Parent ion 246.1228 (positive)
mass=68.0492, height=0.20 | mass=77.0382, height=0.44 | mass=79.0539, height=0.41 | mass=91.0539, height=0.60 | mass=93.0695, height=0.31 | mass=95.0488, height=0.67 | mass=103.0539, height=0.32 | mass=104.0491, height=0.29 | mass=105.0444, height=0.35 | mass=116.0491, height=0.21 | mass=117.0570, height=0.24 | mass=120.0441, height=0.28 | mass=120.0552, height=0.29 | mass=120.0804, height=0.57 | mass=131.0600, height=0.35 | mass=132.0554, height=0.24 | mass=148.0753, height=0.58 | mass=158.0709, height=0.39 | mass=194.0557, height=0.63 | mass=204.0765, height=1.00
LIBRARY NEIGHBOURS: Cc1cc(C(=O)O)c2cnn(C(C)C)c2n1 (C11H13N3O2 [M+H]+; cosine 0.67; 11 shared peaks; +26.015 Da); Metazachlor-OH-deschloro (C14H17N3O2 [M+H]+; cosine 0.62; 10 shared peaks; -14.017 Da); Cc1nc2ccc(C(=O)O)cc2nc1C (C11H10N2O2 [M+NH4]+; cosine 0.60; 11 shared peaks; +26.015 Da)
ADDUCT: [M+H]+
CANDIDATE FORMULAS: C8H16ClN7 (-0.2 ppm), C10H19ClF3N (-1.2 ppm), C8H15F4N3O (+1.6 ppm), C13H15N3O2 (-3.7 ppm), C5H17ClFN7O (-4.9 ppm)
FORMULA: C13H15N3O2
FRAGMENTS: 204.0765 C10H10N3O2+, 158.0709 C9H8N3+, 132.0554 C7H6N3+, 120.0552 C6H6N3+
RDBE: 8
SMILES: CC(C)n1ncc2c(C(=O)O)cc(C3CC3)nc21
INSTRUMENT: Orbitrap ID-X
COLLISION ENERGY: 60% (normalized)
